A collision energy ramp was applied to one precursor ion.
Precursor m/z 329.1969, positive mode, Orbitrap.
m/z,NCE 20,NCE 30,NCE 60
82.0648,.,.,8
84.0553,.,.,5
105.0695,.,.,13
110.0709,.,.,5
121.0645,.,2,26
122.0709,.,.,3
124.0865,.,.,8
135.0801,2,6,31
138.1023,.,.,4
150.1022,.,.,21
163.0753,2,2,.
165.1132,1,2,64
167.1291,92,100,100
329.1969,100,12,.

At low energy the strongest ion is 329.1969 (C18H25N4O2+), but at high energy 167.1291 (C8H15N4+) outgrows it.
- What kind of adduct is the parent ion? [M+H]+
- Proposed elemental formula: C18H24N4O2
- Structural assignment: c1ccc(CCC(=O)N2CCC(c3n[nH]c(C)n3)CC2)cc1OC
- Identify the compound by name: 3-(3-METHOXYPHENYL)-1-[4-(5-METHYL-4H-1,2,4-TRIAZOL-3-YL)PIPERIDIN-1-YL]PROPAN-1-ONE
